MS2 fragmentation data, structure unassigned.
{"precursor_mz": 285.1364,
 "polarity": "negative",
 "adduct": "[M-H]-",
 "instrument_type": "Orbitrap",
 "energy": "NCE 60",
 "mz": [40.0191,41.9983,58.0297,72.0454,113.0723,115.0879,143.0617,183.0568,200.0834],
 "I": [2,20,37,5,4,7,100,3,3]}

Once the [M-H]- adduct is accounted for, M = 285.1364 + 1.0073 = 286.1437 Da.
Within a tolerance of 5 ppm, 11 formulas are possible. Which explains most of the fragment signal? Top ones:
C7H20ClFN8O +1.4 ppm, 45%
C12H19FN4O3 -1.5 ppm, 42%
C15H18N4O2 +2.4 ppm, 100%
C13H23N2O3P -3.3 ppm, 42%
C14H23ClN2O2 -3.9 ppm, 42%
Result: C15H18N4O2 explains the most MS/MS signal at +2.4 ppm, RDBE 9.
Fragment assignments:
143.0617 C9H7N2-, loss of C6H10N2O2
115.0879 C5H11N2O-, loss of C10H6N2O
113.0723 C5H9N2O-, loss of C10H8N2O
72.0454 C3H6NO-, loss of C12H11N3O
58.0297 C2H4NO-, loss of C13H13N3O
41.9983 CNO-, loss of C14H17N3O; cyanate
Conclusion: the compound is [nH]1ccnc1-c1ccccc1C(=O)N(C)CCNC(C)=O, formula C15H18N4O2.
